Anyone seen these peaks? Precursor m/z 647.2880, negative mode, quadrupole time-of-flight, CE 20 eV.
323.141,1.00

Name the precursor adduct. [2M-H]-
Theoretical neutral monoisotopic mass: 324.1474
What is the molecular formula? C19H20N2O3
Label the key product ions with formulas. 323.141 C19H19N2O3-
